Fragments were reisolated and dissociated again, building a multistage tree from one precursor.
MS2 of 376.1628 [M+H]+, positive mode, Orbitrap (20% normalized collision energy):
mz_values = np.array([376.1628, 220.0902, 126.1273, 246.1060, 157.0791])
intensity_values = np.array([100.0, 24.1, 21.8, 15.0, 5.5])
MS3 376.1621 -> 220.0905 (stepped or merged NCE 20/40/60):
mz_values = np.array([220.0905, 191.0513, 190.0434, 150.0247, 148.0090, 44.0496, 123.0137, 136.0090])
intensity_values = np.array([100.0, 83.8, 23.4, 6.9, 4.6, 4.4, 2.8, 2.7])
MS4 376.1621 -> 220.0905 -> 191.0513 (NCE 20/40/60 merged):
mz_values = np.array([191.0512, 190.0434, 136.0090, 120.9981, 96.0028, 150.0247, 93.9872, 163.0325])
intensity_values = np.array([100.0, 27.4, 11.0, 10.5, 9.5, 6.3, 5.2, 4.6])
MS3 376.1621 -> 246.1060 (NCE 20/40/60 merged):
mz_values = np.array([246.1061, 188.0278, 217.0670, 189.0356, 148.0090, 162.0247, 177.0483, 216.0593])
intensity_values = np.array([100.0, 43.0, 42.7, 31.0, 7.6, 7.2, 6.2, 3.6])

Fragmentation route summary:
C18H26N5S2+ -(C7H12N2S)-> C11H14N3S+ -(C2H5)-> C9H9N3S+
C18H26N5S2+ -(C5H10N2S)-> C13H16N3S+
Formula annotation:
C18H25N5S2
Chemical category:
Piperazines
Proposed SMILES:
CCCc1cc2c(N3CCN(C4=NCC(C)(C)S4)CC3)ncnc2s1
